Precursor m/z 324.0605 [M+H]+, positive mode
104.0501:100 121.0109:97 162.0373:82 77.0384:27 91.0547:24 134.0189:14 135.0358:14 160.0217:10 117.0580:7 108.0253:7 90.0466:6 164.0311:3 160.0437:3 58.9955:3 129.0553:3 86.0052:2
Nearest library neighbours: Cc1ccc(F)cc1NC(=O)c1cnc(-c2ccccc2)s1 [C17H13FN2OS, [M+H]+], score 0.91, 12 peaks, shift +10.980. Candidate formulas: C12H13F3NO4P (-0.6 ppm), C17H10FN3OS (+1.1 ppm), C15H12F2NO3P (+2.9 ppm), C10H14ClN3O7 (+3.7 ppm); 81 CHNOPSFCl formulas within 10 ppm. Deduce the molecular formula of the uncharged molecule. C17H10FN3OS. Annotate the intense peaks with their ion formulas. 162.0373 C9H8NS+; 135.0358 C7H4FN2+; 77.0384 C6H5+. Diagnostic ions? 77.0384 = phenyl. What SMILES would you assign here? N#Cc1cc(F)ccc1NC(=O)c1cnc(-c2ccccc2)s1. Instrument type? Bruker timsTOF Pro 2. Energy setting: 60 eV. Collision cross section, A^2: 180.7.
